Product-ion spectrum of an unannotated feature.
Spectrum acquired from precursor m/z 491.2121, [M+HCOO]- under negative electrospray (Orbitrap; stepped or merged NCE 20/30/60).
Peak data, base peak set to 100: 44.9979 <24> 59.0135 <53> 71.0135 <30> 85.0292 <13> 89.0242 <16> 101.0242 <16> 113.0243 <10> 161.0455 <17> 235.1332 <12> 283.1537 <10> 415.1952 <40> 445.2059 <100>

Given [M+HCOO]-, one obtains M = 491.2121 - 44.9982 = 446.2139 Da.
Q: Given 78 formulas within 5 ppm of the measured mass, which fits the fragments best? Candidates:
C18H26N10O4 +0.1 ppm, 100%
C22H35FO6S +0.1 ppm, 100%
C25H34O5S +2.7 ppm, 100%
C21H34O10 -2.9 ppm, 100%
Result: C21H34O10 (-2.9 ppm, RDBE 5). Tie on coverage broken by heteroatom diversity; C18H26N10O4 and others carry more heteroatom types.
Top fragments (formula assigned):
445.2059 C21H33O10-, loss of formic acid from the adduct (CH2O2)
415.1952 C20H31O9-, loss of C2H4O3
71.0135 C3H3O2-, loss of C19H32O10
59.0135 C2H3O2-, loss of C20H32O10; acetate or sugar cross-ring ion
44.9979 CHO2-, loss of C21H34O10
Classification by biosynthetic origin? Terpenoids / Sesquiterpenoids
Dominant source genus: Atractylodes
We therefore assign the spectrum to CC(C)(OC1OC(CO)C(O)C(O)C1O)C1CCC2(CO)OC(=O)CC2C(C(C)=O)C1, a compound of formula C21H34O10.
